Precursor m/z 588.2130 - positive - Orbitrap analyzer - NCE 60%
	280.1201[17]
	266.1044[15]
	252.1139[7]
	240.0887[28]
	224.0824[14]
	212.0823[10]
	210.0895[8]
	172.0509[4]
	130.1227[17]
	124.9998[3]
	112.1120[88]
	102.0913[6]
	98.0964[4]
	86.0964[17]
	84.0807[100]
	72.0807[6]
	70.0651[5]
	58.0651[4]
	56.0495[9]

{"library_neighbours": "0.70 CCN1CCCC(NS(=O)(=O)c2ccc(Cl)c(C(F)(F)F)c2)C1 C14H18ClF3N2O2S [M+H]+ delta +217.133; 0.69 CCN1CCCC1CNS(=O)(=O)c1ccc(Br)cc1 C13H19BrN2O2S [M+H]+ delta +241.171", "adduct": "[M+H]+", "candidate_formulas": "C26H31FN7O6P (0.0 ppm), C16H37F3N9O5PS2 (+1.4 ppm), C19H38FNO18 (-2.7 ppm), C22H33F4N5O7S (+3.5 ppm); 300 CHNOPSFCl formulas within 5 ppm", "formula": "C26H31FN7O6P", "fragments": "130.1227 C7H16NO+, 112.1120 C7H14N+, 86.0964 C5H12N+, 84.0807 C5H10N+, 56.0495 C3H6N+", "name": "Barasertib", "smiles": "c1(Nc2ncnc3cc(OCCCN(CC)CCOP(=O)(O)O)ccc23)cc(CC(=O)Nc2cccc(F)c2)[nH]n1"}
